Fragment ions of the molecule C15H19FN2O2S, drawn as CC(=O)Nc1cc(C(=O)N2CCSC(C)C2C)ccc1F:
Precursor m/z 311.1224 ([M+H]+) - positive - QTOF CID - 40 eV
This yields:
[180.047, 100] (C9H7FNO2+);[160.040, 4] (C9H6NO2+);[152.052, 15];[139.020, 2] (C7H7OS+);[138.036, 29] (C7H5FNO+);[132.045, 2];[124.056, 2] (C7H7FN+);[110.041, 35] (C6H5FN+);[90.034, 3] (C6H4N+)
